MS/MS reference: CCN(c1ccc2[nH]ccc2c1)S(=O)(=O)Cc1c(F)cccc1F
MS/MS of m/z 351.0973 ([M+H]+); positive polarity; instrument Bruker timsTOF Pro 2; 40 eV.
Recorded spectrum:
127.0360;0.256
127.0389;0.079
132.0683;1.000
148.0187;0.083
148.0222;0.167
148.0263;0.077
189.0411;0.066
189.0491;0.436
